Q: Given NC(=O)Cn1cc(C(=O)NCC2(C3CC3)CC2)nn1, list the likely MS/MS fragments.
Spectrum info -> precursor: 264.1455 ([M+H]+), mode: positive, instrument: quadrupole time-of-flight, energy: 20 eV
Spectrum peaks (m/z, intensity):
95.086 52 C7H11+
97.041 100
112.113 100 C7H14N+
125.035 82
153.041 31 C5H5N4O2+
170.068 45 C5H8N5O2+
191.119 63
264.146 42 C12H18N5O2+
Collision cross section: 162.8
